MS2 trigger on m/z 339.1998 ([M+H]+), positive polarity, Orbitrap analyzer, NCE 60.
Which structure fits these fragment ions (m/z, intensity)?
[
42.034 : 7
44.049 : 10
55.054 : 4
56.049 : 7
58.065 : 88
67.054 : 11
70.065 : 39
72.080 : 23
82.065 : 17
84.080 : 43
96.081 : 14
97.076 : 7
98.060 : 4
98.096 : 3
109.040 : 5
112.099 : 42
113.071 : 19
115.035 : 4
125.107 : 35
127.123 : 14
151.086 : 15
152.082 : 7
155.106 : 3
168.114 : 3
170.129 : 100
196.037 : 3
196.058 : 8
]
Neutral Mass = 338.1930
Precursor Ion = C14H26F3N4O2+
Diagnostic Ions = 84.080 = tetrahydropyridinium (piperidine type)
Formula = C14H25F3N4O2
Groups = alcohol, tertiary amine, urea, piperidine, piperazine, trifluoromethyl
Name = N-[(1,4-dimethylpiperazin-2-yl)methyl]-4-hydroxy-4-(trifluoromethyl)piperidine-1-carboxamide
Smiles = CN1CCN(C)C(CNC(=O)N2CCC(O)(C(F)(F)F)CC2)C1
